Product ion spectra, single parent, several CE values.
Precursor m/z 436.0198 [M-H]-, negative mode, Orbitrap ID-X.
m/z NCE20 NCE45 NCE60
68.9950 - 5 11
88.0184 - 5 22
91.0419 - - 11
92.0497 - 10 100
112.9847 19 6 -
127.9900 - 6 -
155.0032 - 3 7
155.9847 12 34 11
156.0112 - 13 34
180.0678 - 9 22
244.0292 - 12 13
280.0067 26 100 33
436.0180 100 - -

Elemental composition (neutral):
C18H16ClN3O4S2
Report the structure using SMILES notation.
Nc1cc(Cl)c(S(=O)(=O)Nc2ccccc2)cc1S(=O)(=O)Nc1ccccc1
